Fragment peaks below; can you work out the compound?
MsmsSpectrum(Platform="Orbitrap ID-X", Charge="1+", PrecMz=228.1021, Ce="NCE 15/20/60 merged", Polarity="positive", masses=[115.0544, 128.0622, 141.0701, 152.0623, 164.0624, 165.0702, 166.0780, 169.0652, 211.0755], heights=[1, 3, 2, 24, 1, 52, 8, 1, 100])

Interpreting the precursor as [M+H]+ gives M = 228.1021 - 1.0073, i.e. 227.0948 Da.
9 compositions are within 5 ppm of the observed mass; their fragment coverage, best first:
C14H13NO2 +0.9 ppm, 100%
C5H15FN5O2P +0.4 ppm, 99%
C6H15ClFN5O -0.4 ppm, 53%
C6H17N3O4S +3.7 ppm, 52%
Parsimony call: C14H13NO2 (+0.9 ppm, RDBE 9) beats C5H15FN5O2P, which covers the fragments equally but needs more heteroatom kinds.
Explained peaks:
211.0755 C14H11O2+, loss of ammonia (H3N)
166.0780 C13H10+, loss of CH4NO2
165.0702 C13H9+, loss of CH5NO2
152.0623 C12H8+, loss of C2H6NO2
These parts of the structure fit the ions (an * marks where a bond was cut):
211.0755 *Cc1ccc(-c2cccc(C(=O)O)c2)cc1
166.0780 *Cc1ccc(-c2cccc(*)c2)cc1
165.0702 *Cc1ccc(-c2cccc(*)c2)cc1
152.0623 *c1ccc(-c2cccc(*)c2)cc1
The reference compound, NCc1ccc(-c2cccc(C(=O)O)c2)cc1, has the formula C14H13NO2.
